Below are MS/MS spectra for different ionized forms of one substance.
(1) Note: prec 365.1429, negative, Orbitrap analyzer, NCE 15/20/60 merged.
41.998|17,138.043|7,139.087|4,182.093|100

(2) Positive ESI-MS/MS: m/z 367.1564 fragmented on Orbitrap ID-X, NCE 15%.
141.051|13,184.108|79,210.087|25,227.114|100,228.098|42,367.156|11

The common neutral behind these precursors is 366.1502 from 365.1429 as [M-H]-, 366.1491 from 367.1564 as [M+H]+.
{"formula": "C17H20F2N4O3", "fragments": "from the [M+H]+ precursor, 227.114 C9H15N4O3+; 210.087 C9H12N3O3+; 184.108 C8H14N3O2+; 141.051 C8H7F2+", "smiles": "CC(NC(=O)N1CCC2(CC1)NC(=O)N(C)C2=O)c1cccc(F)c1F"}
